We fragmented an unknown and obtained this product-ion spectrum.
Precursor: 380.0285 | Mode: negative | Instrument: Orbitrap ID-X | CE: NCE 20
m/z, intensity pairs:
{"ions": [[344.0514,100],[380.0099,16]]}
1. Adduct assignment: [M+Cl]-
2. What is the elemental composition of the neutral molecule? C18H16ClNO2S
3. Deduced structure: O=S(=O)(NCCc1ccccc1)c1ccc(Cl)c2ccccc12
